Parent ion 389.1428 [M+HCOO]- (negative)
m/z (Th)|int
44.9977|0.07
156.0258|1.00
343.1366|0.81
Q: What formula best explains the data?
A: C18H18F2N4O
Q: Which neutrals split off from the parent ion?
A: CH2O2 (formic acid from the adduct) to 343.1366
Q: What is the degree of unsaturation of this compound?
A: 11
Q: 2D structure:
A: CCCn1c(CCNC(=O)c2cc(F)cc(F)c2)nc2cccnc21
Q: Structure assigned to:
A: 3,5-DIFLUORO-N-(2-{3-PROPYL-3H-IMIDAZO[4,5-B]PYRIDIN-2-YL}ETHYL)BENZAMIDE
Q: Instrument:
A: Orbitrap ID-X
Q: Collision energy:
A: 15% (normalized)
